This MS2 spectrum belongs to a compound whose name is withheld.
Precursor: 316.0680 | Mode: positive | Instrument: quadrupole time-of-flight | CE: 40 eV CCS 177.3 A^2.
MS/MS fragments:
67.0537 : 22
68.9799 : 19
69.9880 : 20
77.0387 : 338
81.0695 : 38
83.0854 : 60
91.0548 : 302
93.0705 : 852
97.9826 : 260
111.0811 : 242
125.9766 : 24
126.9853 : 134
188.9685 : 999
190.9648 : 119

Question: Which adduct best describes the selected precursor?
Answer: [M+H-H2O]+
Question: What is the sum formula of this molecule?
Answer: C13H19NO5S2
Question: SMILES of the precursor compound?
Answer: CC(C)CC(CNC(=O)c1ccc(S(C)(=O)=O)s1)C(=O)O
